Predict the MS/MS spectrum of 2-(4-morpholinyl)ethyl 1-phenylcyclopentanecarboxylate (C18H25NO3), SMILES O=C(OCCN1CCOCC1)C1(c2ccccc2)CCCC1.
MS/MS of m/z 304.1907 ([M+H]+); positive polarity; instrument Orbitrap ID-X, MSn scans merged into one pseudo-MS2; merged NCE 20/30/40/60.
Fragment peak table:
peak_mz	norm. int.
42.0338	8
63.0228	2
65.0384	22
67.0540	9
70.0649	8
73.0282	6
91.0540	100
114.0911	40
115.0540	2
145.1009	50
217.1222	13
304.1907	40
